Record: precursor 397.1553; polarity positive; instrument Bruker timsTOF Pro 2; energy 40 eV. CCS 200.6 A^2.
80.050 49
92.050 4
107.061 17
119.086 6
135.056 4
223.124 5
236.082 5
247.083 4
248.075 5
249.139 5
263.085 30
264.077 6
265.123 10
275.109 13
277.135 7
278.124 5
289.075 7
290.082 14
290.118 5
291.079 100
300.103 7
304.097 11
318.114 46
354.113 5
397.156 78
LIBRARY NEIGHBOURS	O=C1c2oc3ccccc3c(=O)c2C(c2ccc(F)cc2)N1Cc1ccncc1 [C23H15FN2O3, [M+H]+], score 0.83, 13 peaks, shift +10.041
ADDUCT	[M+H]+
NEUTRAL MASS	396.1474
CANDIDATE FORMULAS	C25H20N2O3 (+1.6 ppm), C16H25N6O2PS (-4.3 ppm), C25H23ClF2 (+6.0 ppm), C22H30Cl2S (+8.8 ppm); 136 CHNOPSFCl formulas within 10 ppm
FORMULA	C25H20N2O3
FRAGMENTS	318.114 C20H16NO3+; 290.082 C18H12NO3+; 275.109 C19H15O2+; 107.061 C6H7N2+; 80.050 C5H6N+
GROUPS	lactam; benzene ring; pyridine
SMILES	CCc1ccc(C2c3c(oc4ccccc4c3=O)C(=O)N2Cc2ccncc2)cc1
